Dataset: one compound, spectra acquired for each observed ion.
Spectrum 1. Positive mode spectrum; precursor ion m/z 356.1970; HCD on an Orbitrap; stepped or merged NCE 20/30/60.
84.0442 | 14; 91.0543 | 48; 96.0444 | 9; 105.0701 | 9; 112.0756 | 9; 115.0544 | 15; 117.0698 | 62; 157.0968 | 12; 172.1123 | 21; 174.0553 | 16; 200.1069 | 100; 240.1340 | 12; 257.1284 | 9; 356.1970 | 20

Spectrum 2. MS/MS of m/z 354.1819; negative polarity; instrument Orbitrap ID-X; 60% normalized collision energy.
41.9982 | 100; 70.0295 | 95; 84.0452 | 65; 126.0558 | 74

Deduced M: 355.1897 from 356.1970 as [M+H]+; 355.1892 from 354.1819 as [M-H]-.
Q: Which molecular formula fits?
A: C20H25N3O3
Q: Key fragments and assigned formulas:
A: from the [M-H]- precursor, 126.0558 C6H8NO2-; 84.0452 C4H6NO-; 70.0295 C3H4NO-; 41.9982 CNO-
Q: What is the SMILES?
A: CC1(C(=O)NC2CC(=O)N(C3CC3c3ccccc3)C2)CCC(=O)NC1
